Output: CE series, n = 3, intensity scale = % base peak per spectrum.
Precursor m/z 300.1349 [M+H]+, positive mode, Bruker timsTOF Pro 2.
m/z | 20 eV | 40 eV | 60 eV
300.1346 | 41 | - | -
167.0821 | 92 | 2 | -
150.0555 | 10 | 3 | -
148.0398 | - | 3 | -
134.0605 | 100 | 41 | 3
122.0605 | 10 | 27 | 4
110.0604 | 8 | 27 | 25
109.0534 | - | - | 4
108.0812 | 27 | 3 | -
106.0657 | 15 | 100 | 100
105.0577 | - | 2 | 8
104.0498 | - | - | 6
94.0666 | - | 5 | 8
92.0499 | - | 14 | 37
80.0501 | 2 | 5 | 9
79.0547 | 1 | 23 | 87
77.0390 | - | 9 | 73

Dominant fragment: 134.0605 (C8H8NO+) at low energy, 106.0657 (C7H8N+) at high energy.
MS2 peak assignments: 167.0821 C8H11N2O2+; 134.0605 C8H8NO+; 122.0605 C7H8NO+; 110.0604 C6H8NO+; 108.0812 C7H10N+; 106.0657 C7H8N+; 92.0499 C6H6N+; 79.0547 C6H7+. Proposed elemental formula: C16H17N3O3. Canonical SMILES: NC(=O)COc1cccc(NC(=O)c2cc[nH]c2C2CC2)c1.
